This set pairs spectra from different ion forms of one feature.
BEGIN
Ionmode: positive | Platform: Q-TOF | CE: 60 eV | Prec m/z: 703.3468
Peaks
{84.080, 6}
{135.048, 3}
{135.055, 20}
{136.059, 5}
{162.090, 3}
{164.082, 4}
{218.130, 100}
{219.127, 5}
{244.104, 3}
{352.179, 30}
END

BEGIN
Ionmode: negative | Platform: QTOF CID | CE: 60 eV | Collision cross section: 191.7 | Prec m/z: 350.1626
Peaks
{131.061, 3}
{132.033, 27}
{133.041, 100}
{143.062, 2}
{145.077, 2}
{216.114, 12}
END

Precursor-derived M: 351.1698 from 703.3468 as [2M+H]+, 351.1699 from 350.1626 as [M-H]-.
- Which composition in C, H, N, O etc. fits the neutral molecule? C19H21N5O2
- Key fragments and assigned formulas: from the [M-H]- precursor, 216.114 C12H14N3O-; 133.041 C7H5N2O-
- What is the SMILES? O=C(c1n[nH]c2c1CCC2)N1CCC(n2c(=O)[nH]c3ccccc32)CC1
